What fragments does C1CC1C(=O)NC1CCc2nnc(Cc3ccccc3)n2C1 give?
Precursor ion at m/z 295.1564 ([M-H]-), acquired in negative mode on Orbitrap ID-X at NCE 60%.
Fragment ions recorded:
41.9981	949	CNO-
55.0296	242
83.0496	128	C5H7O-
84.0449	999	C4H6NO-
116.0499	252
171.0795	153	C10H9N3-
172.0872	762	C10H10N3-
210.1028	257	C13H12N3-
